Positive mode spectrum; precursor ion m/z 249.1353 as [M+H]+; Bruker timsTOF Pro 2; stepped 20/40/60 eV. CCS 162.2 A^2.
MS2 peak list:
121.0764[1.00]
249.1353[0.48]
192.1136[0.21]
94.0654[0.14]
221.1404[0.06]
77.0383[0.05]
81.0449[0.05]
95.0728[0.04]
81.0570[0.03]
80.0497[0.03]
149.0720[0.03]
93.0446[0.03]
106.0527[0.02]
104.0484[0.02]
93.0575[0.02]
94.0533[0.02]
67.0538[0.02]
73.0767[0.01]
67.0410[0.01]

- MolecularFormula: C12H16N4O2
- Canonical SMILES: C1C(=O)NCCN1C(=O)C1CCCc2[nH]ncc21
